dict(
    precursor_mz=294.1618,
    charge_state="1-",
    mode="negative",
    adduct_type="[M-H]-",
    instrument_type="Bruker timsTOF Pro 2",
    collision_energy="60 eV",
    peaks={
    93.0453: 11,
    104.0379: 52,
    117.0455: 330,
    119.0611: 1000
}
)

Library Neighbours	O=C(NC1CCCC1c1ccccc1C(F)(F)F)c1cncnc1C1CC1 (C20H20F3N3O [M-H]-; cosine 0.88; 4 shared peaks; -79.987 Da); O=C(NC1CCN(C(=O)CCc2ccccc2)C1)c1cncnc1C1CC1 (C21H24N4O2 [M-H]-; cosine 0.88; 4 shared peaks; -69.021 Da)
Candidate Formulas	C15H22FN3O2 (-1.8 ppm), C18H21N3O (+2.1 ppm), C8H22FN9S (-4.1 ppm), C17H26ClNO (-4.1 ppm); 15 CHNOPSFCl formulas within 10 ppm
Formula	C18H21N3O
Fragments	119.0611 C7H7N2-; 117.0455 C7H5N2-; 104.0379 C6H4N2-
Groups	amide, benzene ring, pyrazole
Smiles	c1n[nH]c2c1CCCC2NC(=O)c1cc(C)ccc1C1CC1
